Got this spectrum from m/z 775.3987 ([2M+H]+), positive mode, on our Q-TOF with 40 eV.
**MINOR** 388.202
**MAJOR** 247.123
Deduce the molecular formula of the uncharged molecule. C24H25N3O2
Candidate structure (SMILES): Cc1ccc(-c2nn(-c3ccccc3)cc2CNC2CC3(C2)CC3C(=O)O)cc1
